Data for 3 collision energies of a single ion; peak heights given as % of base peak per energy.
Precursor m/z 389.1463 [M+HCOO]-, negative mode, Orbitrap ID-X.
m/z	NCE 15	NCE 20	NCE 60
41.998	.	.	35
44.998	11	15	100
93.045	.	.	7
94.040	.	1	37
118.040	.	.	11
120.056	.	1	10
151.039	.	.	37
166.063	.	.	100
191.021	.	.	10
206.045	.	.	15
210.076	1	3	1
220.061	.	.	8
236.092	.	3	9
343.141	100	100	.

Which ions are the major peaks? 343.141 C17H19N4O4-; 118.040 C6H4N3-; 94.040 C4H4N3-; 41.998 CNO-. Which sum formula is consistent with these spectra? C17H20N4O4. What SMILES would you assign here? COc1cc(C(=O)NC2CN(c3cnccn3)C2)cc(OC)c1OC.
